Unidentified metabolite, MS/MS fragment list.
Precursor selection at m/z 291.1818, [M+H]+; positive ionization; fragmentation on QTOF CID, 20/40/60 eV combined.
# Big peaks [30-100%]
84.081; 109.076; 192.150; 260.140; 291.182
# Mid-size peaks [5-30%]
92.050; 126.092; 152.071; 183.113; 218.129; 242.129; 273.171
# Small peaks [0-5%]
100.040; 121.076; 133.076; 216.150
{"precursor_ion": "C15H23N4O2+", "formula": "C15H22N4O2", "rdbe": "7", "smiles": "CNC(=O)CC(=O)N1CCCC1CNc1cccc(C)n1"}
